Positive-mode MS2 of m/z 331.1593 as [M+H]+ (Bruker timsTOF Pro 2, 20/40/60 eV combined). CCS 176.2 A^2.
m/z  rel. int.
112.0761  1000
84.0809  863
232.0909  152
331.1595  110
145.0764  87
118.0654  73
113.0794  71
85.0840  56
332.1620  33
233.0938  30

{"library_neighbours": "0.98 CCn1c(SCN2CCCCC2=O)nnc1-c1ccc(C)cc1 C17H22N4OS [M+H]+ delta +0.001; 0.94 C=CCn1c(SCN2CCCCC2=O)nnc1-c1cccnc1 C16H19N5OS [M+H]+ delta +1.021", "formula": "C17H22N4OS", "fragments": "232.0909 C12H14N3S+, 112.0761 C6H10NO+, 84.0809 C5H10N+", "smiles": "CCn1c(SCN2CCCCC2=O)nnc1-c1ccccc1C"}
